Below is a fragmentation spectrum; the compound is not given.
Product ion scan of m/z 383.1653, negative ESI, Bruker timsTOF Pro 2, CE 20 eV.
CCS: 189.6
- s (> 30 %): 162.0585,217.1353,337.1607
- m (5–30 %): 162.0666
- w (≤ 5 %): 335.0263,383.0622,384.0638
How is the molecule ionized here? [M+HCOO]-
If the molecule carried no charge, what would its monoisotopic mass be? 338.1664
Deduce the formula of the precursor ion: C18H27N2O5S-
Formula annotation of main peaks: 337.1607 C17H25N2O3S-; 217.1353 C13H17N2O-; 162.0585 C6H12NO2S-
What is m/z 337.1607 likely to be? C17H25N2O3S-
Parent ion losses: CH2O2 (formic acid from the adduct) to 337.1607
From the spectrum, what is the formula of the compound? C17H26N2O3S
Unsaturation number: 6
What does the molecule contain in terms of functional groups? sulfone; urea; benzene ring
Resolved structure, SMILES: O=S1(=O)CCN(C(=O)NCCc2cc(C)cc(C)c2)C(C)C1C
